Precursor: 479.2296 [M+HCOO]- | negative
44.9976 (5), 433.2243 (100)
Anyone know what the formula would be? C25H30N4O3. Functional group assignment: amide, lactam, methoxy, tertiary amine, benzene ring, piperidine. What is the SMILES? COc1cccc(CNC(=O)CN2CCC3(CC2)N=C(c2ccc(C)c(C)c2)C(=O)N3)c1. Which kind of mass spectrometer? Orbitrap ID-X. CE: 15% (normalized).
